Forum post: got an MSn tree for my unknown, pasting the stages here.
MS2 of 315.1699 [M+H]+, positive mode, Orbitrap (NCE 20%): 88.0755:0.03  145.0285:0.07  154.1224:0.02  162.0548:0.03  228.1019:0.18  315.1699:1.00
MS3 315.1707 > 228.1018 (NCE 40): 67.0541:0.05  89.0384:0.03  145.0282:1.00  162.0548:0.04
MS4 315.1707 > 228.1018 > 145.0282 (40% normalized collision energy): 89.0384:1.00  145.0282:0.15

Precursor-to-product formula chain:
C18H23N2O3+ -(C4H9NO)-> C14H14NO2+ -(C5H9N)-> C9H5O2+
- State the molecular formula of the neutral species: C18H22N2O3
- Connectivity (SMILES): c1cccc2oc(C(=O)NCC3(N4CCOCC4)CCC3)cc12
